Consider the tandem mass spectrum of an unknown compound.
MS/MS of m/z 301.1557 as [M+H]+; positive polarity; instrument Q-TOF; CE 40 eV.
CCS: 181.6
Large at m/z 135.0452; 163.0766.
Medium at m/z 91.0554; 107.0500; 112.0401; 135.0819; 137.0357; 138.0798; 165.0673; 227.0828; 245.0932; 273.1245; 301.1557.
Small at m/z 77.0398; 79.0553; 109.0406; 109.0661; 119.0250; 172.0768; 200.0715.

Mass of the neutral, [M+H]+ basis: 301.1557 - 1.0073 = 300.1484 Da
32 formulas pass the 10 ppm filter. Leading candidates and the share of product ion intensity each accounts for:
C10H20N8OS +1.2 ppm, 91%
C17H20N2O3 +3.4 ppm, 100%
C12H21ClN6O +6.3 ppm, 95%
C11H21N6O2P +6.9 ppm, 99%
C10H17FN8O2 +8.6 ppm, 100%
Result: C17H20N2O3 (+3.4 ppm, RDBE 9). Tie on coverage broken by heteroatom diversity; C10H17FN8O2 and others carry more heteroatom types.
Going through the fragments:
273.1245 C15H17N2O3+, loss of ethylene (C2H4)
245.0932 C13H13N2O3+, loss of C4H8
163.0766 C10H11O2+, loss of C7H10N2O
137.0357 C6H5N2O2+, loss of C11H16O
135.0452 C8H7O2+, loss of C9H14N2O
Parts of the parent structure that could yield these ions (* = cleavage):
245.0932 *Oc1cc(C(=O)Nc2ccc(=O)n(*)c2)ccc1C
163.0766 *C(=O)c1ccc(C)c(OCC)c1
137.0357 *C(=O)Nc1ccc(=O)n(*)c1
135.0452 *Oc1cc(C(*)=O)ccc1C
ID: CCOc1cc(C(=O)Nc2ccc(=O)n(CC)c2)ccc1C  FORMULA: C17H20N2O3
